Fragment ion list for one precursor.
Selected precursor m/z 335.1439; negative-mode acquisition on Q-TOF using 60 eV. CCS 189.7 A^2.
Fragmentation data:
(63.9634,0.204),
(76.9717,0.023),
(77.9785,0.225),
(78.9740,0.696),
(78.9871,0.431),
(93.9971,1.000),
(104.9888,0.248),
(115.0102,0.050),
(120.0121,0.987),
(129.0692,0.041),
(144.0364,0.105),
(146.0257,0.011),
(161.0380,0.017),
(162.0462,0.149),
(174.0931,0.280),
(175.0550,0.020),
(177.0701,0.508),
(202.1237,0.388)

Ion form [M-H]-; neutral M computed as 335.1439 + 1.0073 = 336.1512.
For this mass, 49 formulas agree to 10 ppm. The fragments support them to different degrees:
C17H24N2O3S +1.2 ppm, 100%
C11H25N6O2PS +4.3 ppm, 100%
C13H23F2N4O2P -4.4 ppm, 93%
C10H21FN8O2S +5.8 ppm, 100%
Parsimony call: C17H24N2O3S (+1.2 ppm, RDBE 7) beats C11H25N6O2PS, which covers the fragments equally but needs more heteroatom kinds.
Fragment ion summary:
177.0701 C6H13N2O2S-, loss of C11H10O
120.0121 C3H6NO2S-, loss of C14H17NO
93.9971 CH4NO2S-, loss of C16H19NO
78.9871 CH3O2S-, loss of C16H20N2O
78.9740 HNO2S-, loss of C17H22NO
Matched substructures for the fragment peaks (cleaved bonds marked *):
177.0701 *N1CCC(NS(C)(=O)=O)CC1
93.9971 *NS(C)(=O)=O
78.9871 *S(C)(=O)=O
78.9740 *NS(*)(=O)=O
The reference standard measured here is N-[1-(1,2,3,4-tetrahydronaphthalene-2-carbonyl)piperidin-4-yl]methanesulfonamide, C17H24N2O3S, CS(=O)(=O)NC1CCN(C(=O)C2CCc3ccccc3C2)CC1.
